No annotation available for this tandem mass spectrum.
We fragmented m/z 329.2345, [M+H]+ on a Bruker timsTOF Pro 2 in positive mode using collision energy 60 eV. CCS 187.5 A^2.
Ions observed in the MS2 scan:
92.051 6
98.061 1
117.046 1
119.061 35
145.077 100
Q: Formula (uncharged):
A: C19H28N4O
Q: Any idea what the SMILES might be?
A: Cc1ccc2nc(CNC(=O)N3CCCC3CC(C)(C)C)cn2c1
